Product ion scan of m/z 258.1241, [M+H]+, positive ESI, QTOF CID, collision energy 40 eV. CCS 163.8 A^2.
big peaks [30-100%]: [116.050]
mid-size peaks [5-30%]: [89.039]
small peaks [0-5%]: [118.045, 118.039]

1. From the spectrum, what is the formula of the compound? C14H15N3O2
2. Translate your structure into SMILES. CC(C)(C)c1noc(=O)n1Cc1ccc(C#N)cc1
